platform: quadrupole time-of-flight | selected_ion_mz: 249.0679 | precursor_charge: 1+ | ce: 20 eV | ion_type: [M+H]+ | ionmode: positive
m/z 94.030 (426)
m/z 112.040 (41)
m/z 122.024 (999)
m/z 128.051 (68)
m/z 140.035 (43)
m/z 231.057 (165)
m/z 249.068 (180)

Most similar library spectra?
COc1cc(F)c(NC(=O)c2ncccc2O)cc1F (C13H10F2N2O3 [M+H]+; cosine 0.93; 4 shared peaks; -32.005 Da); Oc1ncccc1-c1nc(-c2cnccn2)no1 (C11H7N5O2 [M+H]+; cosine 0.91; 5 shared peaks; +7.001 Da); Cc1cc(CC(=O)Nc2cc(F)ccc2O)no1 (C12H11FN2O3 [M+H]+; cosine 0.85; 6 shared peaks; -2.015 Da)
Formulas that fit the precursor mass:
C6H15Cl2FN4O (-0.3 ppm), C12H9FN2O3 (+3.6 ppm), C6H11F3N2O5 (-5.6 ppm), C20H8 (-8.0 ppm); 29 CHNOPSFCl formulas within 10 ppm
Chemical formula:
C12H9FN2O3
Note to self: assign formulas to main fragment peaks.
231.057 C12H8FN2O2+, 128.051 C6H7FNO+
What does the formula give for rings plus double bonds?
9
Connectivity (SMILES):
O=C(Nc1cccc(O)c1F)c1ncccc1O
